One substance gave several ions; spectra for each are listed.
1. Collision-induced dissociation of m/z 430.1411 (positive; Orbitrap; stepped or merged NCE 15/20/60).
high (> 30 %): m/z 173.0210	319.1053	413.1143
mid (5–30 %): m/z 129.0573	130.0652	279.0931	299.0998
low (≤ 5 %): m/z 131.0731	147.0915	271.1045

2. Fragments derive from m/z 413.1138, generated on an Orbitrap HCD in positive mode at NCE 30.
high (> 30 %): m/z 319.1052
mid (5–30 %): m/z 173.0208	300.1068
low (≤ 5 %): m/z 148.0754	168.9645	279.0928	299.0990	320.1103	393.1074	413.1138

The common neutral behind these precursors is 412.1073 from 430.1411 as [M+NH4]+, 412.1065 from 413.1138 as [M+H]+.
Question: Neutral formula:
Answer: C19H19F3N2O3S
Question: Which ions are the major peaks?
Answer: from the [M+NH4]+ precursor, 413.1143 C19H20F3N2O3S+; 319.1053 C17H14F3N2O+; 279.0931 C17H12FN2O+; 173.0210 C8H4F3O+; 130.0652 C9H8N+
Question: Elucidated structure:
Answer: CCS(=O)(=O)N1CCCc2cc(NC(=O)c3ccccc3C(F)(F)F)ccc21
